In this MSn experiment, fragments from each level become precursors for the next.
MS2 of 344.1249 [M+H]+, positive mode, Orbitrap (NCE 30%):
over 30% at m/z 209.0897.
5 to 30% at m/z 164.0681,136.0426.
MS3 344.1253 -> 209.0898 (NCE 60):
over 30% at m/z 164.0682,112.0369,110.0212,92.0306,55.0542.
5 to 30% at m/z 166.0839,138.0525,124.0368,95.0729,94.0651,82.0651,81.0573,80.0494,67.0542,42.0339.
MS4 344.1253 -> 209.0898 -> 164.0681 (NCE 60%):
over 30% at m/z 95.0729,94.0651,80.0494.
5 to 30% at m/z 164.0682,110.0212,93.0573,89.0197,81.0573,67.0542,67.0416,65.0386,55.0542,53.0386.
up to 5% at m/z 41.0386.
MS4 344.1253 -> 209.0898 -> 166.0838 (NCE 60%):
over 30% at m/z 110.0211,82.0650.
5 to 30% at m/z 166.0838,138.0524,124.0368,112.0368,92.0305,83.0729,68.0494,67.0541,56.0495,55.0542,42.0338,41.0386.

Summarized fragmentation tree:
C12H21F3N3O3S+ -(C4H9NO2S)-> C8H12F3N2O+ -(CH3NO)-> C7H9F3N+
C12H21F3N3O3S+ -(C4H9NO2S)-> C8H12F3N2O+ -(CHNO)-> C7H11F3N+
1. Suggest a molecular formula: C12H20F3N3O3S
2. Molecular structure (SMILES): O=C(NCC1CCN(CC(F)(F)F)C1)N1CCS(=O)(=O)CC1
